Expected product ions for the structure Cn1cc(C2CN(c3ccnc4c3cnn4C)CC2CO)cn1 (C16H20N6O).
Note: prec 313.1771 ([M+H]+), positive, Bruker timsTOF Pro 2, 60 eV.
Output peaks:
x = np.array([80.051, 93.045, 95.061, 105.046, 107.061, 117.045, 120.058, 131.061, 133.065, 148.077, 160.087, 161.083, 187.099])
intensity = np.array([40, 58, 71, 119, 57, 67, 54, 75, 489, 44, 92, 1000, 58])
assignment = ["C5H6N+", "C5H5N2+", "C5H7N2+", "C6H5N2+", "C6H7N2+", "C7H5N2+", "", "C8H7N2+", "", "C9H10NO+", "C9H10N3+", "C8H9N4+", "C10H11N4+"]
Ion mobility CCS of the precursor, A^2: 178.0
